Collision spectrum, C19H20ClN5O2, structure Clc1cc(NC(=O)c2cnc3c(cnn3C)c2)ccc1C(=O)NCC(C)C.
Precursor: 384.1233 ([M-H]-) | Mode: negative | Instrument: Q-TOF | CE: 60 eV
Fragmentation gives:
Product m/z | 79.030 | 116.015 | 132.058 | 151.991 | 159.019 | 206.998 | 215.083 | 233.046 | 247.061 | 248.074 | 284.047 | 290.068 | 340.062
RA | 4 | 10 | 100 | 15 | 25 | 3 | 2 | 3 | 3 | 3 | 21 | 3 | 3
